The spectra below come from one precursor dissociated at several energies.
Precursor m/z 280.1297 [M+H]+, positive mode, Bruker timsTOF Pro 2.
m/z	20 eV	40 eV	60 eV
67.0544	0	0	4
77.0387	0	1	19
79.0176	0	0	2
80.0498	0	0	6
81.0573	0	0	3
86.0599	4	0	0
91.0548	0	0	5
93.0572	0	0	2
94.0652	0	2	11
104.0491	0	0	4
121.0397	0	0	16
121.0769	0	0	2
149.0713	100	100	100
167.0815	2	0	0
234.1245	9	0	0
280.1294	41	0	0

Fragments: 149.0713 C8H9N2O+, 121.0397 C6H5N2O+
Formula: C13H17N3O4
Smiles: O=C(O)C1CN(C(=O)c2n[nH]c3c2CCCC3)CCO1
